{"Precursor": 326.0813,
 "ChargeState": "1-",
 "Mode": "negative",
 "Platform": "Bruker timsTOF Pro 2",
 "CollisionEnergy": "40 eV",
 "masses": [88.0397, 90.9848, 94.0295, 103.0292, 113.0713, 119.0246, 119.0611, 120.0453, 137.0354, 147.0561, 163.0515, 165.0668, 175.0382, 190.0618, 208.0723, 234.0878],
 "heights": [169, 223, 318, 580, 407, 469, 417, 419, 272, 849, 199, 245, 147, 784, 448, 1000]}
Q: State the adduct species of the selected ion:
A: [M-H]-
Q: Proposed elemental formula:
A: C13H17N3O5S
Q: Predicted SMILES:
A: CC(NC(=O)c1cccnc1O)C(=O)N1CCS(=O)(=O)CC1
